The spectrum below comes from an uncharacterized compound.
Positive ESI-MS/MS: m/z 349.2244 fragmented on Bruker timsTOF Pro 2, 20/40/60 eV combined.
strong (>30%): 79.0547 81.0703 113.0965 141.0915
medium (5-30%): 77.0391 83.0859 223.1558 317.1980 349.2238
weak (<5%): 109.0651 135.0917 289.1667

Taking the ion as [M+H]+, the neutral mass is 349.2244 - 1.0073 = 348.2171 Da.
Filtering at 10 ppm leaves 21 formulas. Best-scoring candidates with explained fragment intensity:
C11H28N10OS +0.9 ppm, 100%
C18H28N4O3 +2.8 ppm, 100%
C12H29N8O2P +5.8 ppm, 100%
Candidate C18H28N4O3 preferred (+2.8 ppm, RDBE 7); candidates such as C11H28N10OS achieve the same coverage only with more heteroatom kinds.
Going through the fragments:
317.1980 C17H25N4O2+, loss of methanol (CH4O)
141.0915 C8H13O2+, loss of C10H16N4O
113.0965 C7H13O+, loss of C11H16N4O2
81.0703 C6H9+, loss of C12H20N4O3
79.0547 C6H7+, loss of C12H22N4O3
Output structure CNC(=O)C1CN(C(=O)C2(CCOC)CCC2)CC1c1cnn(C)c1, formula C18H28N4O3.
